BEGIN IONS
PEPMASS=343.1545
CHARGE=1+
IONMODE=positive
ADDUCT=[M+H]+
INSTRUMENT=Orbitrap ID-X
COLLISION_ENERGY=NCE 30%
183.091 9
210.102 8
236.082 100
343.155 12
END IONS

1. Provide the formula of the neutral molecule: C21H18N4O
2. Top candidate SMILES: c1cccc(CNC(=O)Nc2c(-c3ccccc3)nc3ccccn23)c1
3. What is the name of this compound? 1-BENZYL-3-{2-PHENYLIMIDAZO[1,2-A]PYRIDIN-3-YL}UREA
